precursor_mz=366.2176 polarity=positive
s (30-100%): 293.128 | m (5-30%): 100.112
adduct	[M+H]+
formula	C22H27N3O2
fragments	293.128 C18H17N2O2+, 100.112 C6H14N+
class	Benzodiazines
groups	methoxy; tertiary amine; benzene ring
name	Caroverine
smiles	CCN(CC)CCn1c(=O)c(Cc2ccc(OC)cc2)nc2ccccc21
instrument	Orbitrap ID-X
collision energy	NCE 30%
